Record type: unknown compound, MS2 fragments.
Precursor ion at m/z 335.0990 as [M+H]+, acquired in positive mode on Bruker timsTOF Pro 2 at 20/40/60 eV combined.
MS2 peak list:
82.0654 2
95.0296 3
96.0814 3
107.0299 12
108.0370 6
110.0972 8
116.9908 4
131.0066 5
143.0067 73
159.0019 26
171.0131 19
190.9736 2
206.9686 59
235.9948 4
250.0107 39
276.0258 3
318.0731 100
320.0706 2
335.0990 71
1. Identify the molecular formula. C14H20ClFN2O2S
2. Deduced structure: Cc1cc(S(=O)(=O)N2CCCC(C(C)N)C2)c(Cl)cc1F
3. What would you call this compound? 1-[1-(2-chloro-4-fluoro-5-methylbenzenesulfonyl)piperidin-3-yl]ethan-1-amine
